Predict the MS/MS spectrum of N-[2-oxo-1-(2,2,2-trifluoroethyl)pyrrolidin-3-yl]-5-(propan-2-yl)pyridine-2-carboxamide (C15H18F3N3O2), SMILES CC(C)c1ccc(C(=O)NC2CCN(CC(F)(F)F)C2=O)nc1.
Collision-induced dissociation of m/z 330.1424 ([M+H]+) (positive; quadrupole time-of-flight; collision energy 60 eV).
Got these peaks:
77.0395 72, 79.0550 9, 80.0503 9, 83.0112 10 C2H2F3+, 91.0547 72 C7H7+, 92.0314 9 C3H4F2N+, 92.0522 20, 93.0704 88, 103.0550 24, 105.0581 9, 110.0217 23 C3H3F3N+, 112.0374 9 C3H5F3N+, 118.0657 11 C8H8N+, 120.0814 100, 132.0683 11 C8H8N2+, 147.0928 10
